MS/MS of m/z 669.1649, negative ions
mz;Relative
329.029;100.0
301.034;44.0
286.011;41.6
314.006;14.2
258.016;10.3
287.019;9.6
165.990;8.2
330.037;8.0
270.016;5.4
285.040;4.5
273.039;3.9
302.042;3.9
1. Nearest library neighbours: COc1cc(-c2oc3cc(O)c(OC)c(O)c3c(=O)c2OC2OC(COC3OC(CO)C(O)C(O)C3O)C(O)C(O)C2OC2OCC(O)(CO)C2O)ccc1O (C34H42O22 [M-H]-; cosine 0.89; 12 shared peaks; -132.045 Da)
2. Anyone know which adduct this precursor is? [M-H]-
3. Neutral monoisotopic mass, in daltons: 670.1745
4. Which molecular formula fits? C29H34O18
5. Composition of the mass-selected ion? C29H33O18-
6. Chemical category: Phenylpropanoids and polyketides > Flavonoids
7. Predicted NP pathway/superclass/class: Shikimates and Phenylpropanoids > Flavonoids
8. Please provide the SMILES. COc1cc(-c2oc3c(OC)c(O)cc(O)c3c(=O)c2OC2OC(CO)C(O)C(O)C2OC2OC(CO)C(O)C(O)C2O)ccc1O
9. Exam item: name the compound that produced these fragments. Limocitrin 3-O-sophoroside
10. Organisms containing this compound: Paeonia tenuifolia
11. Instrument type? Orbitrap ID-X
12. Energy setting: NCE 60%
